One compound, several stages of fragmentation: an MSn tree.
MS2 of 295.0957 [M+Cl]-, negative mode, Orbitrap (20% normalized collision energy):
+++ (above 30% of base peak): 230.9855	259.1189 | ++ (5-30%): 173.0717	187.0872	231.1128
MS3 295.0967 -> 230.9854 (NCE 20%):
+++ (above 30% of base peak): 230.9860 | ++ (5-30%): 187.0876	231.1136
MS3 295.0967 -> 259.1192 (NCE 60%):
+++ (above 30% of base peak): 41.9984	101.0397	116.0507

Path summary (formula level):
C13H16ClN4O2- -(ClH)-> C13H15N4O2-
formula: C13H16N4O2
smiles: CC(O)CNC(=O)Cn1cc(-c2ccccc2)nn1
